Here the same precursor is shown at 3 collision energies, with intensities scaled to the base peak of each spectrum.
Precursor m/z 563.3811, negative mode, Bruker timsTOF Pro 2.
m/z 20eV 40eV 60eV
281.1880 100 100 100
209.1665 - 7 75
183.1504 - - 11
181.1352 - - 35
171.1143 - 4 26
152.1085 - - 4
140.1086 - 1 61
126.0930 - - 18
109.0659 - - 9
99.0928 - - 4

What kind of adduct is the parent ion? [2M-H]-
MolecularFormula: C15H26N2O3
Structure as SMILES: O=C(O)CCN1CCCN(C(=O)CC2CCCC2)CC1
